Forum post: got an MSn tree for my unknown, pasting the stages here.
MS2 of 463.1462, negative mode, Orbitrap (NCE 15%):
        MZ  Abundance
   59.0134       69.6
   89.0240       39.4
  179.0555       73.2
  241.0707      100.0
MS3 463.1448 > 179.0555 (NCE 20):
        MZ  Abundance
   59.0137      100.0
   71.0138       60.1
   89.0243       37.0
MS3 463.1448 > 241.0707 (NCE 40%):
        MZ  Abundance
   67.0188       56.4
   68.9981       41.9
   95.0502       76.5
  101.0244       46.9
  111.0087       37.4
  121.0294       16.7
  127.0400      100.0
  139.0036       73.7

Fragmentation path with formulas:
C19H27O13- -(C13H16O7)-> C6H11O6-
C19H27O13- -(C8H14O7)-> C11H13O6-
ADDUCT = [M-H]-
FORMULA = C19H28O13
NAME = Diderroside
SMILES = COC(=O)C1=COC(OC2OC(CO)C(O)C(O)C2O)C(C(C)OC(C)=O)C1CC(=O)O
